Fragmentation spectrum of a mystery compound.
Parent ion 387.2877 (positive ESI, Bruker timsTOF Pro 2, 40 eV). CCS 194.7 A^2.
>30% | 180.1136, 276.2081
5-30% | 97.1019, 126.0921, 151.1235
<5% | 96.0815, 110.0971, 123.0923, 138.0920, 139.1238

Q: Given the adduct [M+H]+, what is the neutral mass? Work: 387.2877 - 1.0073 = 386.2804 Da.
Q: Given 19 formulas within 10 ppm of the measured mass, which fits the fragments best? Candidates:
C18H35FN6O2 -0.3 ppm, 100%
C19H39N4O2P -1.7 ppm, 100%
C20H39ClN4O -2.1 ppm, 80%
C21H34N6O +2.6 ppm, 100%
Parsimony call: C21H34N6O (+2.6 ppm, RDBE 8) beats C18H35FN6O2, which covers the fragments equally but needs more heteroatom kinds.
MS2 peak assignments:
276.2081 C16H26N3O+, loss of C5H9N3
180.1136 C9H14N3O+, loss of C12H21N3
151.1235 C9H15N2+, loss of C12H20N4O
110.0971 C7H12N+, loss of C14H23N5O
97.1019 C7H13+, loss of C14H22N6O
These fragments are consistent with 3-[(3-cycloheptyl-1,2,4-oxadiazol-5-yl)methyl]-1-[(4-ethyl-5-methyl-4H-1,2,4-triazol-3-yl)methyl]piperidine, C21H34N6O (C1(c2noc(CC3CCCN(Cc4nnc(C)n4CC)C3)n2)CCCCCC1).
